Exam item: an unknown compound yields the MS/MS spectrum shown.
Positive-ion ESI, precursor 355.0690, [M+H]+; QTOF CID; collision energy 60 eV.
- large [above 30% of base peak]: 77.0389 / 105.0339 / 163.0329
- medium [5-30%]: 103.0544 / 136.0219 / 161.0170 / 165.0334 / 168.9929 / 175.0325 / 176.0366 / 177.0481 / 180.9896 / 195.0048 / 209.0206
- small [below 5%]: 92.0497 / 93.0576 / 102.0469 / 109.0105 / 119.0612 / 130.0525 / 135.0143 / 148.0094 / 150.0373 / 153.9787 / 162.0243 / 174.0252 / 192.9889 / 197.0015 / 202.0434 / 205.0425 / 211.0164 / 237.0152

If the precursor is [M+H]+, then M = 355.0690 - 1.0073 = 354.0617 Da.
Taking C17H14N4OS2 from the 147 candidates at 10 ppm (+2.3 ppm error, RDBE 13).
Fragment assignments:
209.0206 C9H9N2S2+, loss of C8H6N2O
195.0048 C8H7N2S2+, loss of C9H8N2O
180.9896 C7H5N2S2+, loss of C10H10N2O
175.0325 C9H7N2S+, loss of C8H8N2OS
163.0329 C8H7N2S+, loss of C9H8N2OS
162.0243 C8H6N2S+, loss of C9H9N2OS
161.0170 C8H5N2S+, loss of C9H10N2OS
148.0094 C7H4N2S+, loss of C10H11N2OS
77.0389 C6H5+, loss of C11H10N4OS2; phenyl
In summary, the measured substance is c12ncnc(SCc3nnc(-c4ccccc4)o3)c1c(C)c(C)s2, of composition C17H14N4OS2.
